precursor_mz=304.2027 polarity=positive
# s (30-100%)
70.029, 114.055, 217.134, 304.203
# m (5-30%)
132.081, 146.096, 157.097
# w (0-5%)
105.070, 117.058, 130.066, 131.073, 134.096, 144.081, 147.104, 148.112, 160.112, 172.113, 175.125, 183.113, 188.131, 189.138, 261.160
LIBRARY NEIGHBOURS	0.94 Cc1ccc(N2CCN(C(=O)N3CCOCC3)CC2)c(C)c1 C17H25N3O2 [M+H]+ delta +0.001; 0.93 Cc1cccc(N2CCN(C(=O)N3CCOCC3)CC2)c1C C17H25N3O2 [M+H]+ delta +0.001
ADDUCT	[M+H]+
FORMULA	C17H25N3O2
FRAGMENTS	217.134 C13H17N2O+, 114.055 C5H8NO2+, 70.029 C3H4NO+
SMILES	Cc1cc(C)cc(N2CCN(C(=O)N3CCOCC3)CC2)c1
INSTRUMENT	Bruker timsTOF Pro 2
COLLISION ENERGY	20/40/60 eV combined
CCS	172.9
